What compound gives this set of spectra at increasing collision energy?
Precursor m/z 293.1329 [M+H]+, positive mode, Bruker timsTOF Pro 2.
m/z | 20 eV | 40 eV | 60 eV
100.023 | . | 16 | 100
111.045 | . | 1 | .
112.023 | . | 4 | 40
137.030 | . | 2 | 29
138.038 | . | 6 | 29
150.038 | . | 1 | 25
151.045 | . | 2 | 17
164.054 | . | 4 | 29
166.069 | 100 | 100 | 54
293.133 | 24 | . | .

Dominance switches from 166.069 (C9H12NS+) to 100.023 (C4H6NS+) across the collision energy range.
fragments: 166.069 C9H12NS+, 164.054 C9H10NS+, 151.045 C8H9NS+, 150.038 C8H8NS+, 138.038 C7H8NS+, 137.030 C7H7NS+, 112.023 C5H6NS+, 100.023 C4H6NS+
formula: C15H20N2O2S
smiles: Cc1csc(C2(NC(=O)C34COCC3C4)CCCC2)n1
